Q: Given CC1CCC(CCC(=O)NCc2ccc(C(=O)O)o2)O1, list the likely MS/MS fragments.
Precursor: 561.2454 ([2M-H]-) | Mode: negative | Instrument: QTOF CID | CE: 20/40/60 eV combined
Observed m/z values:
Product m/z: 280.120,96.046,236.130,156.102
RA: 100,35,25,3
